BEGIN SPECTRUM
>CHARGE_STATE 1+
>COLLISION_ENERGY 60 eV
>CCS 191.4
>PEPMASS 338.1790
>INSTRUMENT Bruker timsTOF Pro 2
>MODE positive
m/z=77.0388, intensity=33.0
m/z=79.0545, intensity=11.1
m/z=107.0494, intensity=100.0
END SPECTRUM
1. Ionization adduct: [M+H]+
2. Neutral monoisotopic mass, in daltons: 337.1712
3. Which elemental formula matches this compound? C18H27NO3S
4. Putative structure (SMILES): O=S1(=O)CCCC(NCc2cccc(OC3CCCCC3)c2)C1
5. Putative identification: 3-({[3-(cyclohexyloxy)phenyl]methyl}amino)-1lambda6-thiane-1,1-dione
